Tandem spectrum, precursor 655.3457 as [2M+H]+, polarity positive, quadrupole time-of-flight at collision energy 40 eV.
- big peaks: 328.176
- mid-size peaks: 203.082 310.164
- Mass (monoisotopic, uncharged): 327.1695
- What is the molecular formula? C17H21N5O2
- Parent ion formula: C34H43N10O4+
- Key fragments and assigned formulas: 328.176 C17H22N5O2+; 203.082 C11H11N2O2+
- Can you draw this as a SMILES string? C(CC)c1cc(NC(=O)c2cccc(N3CCCNC3=O)c2)n[nH]1
